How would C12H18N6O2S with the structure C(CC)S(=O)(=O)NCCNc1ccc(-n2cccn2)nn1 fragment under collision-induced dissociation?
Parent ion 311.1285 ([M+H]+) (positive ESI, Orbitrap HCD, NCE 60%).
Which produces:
strong (>30%): 188.0929 174.0773 162.0771
medium (5-30%): 120.0552 44.0493 147.0662 69.0444 68.0366 161.0820 42.0336 79.0286 175.0850 132.0551 118.0523 203.1038 106.0521
